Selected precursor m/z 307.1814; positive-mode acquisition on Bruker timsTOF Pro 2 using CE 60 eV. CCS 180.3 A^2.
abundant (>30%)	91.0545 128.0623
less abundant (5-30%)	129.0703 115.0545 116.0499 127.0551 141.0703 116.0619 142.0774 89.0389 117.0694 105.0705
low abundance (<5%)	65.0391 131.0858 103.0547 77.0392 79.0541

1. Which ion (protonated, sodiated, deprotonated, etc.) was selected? [M+H]+
2. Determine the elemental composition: C20H22N2O
3. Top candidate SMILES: c1ccc(C2(CNCc3ccc(C#N)cc3)CCOCC2)cc1
4. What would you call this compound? 4-({[(4-phenyloxan-4-yl)methyl]amino}methyl)benzonitrile
